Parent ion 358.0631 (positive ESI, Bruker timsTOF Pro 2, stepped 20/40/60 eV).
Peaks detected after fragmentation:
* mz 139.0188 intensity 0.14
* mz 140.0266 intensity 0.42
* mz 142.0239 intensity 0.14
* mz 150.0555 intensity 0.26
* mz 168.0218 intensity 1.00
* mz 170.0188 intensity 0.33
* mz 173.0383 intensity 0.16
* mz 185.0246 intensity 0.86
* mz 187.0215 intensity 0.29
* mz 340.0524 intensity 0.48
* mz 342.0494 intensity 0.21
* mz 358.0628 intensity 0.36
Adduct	[M+H]+
Formula	C14H16ClN3O4S
Name	2-chloro-4-methyl-5-[2-(propan-2-yl)-1H-imidazole-4-sulfonamido]benzoic acid
Smiles	Cc1cc(Cl)c(C(=O)O)cc1NS(=O)(=O)c1c[nH]c(C(C)C)n1
